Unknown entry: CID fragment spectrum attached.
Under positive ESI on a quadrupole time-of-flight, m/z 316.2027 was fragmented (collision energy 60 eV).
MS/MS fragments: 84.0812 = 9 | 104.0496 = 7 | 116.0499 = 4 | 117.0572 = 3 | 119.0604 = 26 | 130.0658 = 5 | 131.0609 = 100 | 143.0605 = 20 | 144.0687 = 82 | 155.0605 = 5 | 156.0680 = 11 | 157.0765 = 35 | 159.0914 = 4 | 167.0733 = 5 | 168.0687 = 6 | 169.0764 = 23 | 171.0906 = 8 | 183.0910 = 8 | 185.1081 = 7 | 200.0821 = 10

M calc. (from [M+H]+): 316.2027 - 1.0073 = 315.1954 Da
A 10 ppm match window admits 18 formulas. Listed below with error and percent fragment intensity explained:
C18H25N3O2 +2.4 ppm, 98%
C11H22FN9O +7.3 ppm, 45%
C13H23F2N7 -9.1 ppm, 41%
Since C18H25N3O2 explains more fragment intensity than any rival, it was chosen (+2.4 ppm, RDBE 8).
Interpreting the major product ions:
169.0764 C11H9N2+, loss of C7H17NO2
157.0765 C10H9N2+, loss of C8H17NO2
156.0680 C10H8N2+, loss of C8H18NO2
144.0687 C9H8N2+, loss of C9H18NO2
143.0605 C9H7N2+, loss of C9H19NO2
131.0609 C8H7N2+, loss of C10H19NO2
119.0604 C7H7N2+, loss of C11H19NO2
Substructure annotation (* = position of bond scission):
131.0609 *C(*)c1c[nH]c2ncccc12
119.0604 *c1c[nH]c2ncccc12
Final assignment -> 3-hydroxy-4-methyl-1-(4-{1H-pyrrolo[2,3-b]pyridin-3-yl}piperidin-1-yl)pentan-1-one, C18H25N3O2, CC(C)C(O)CC(=O)N1CCC(c2c[nH]c3ncccc23)CC1
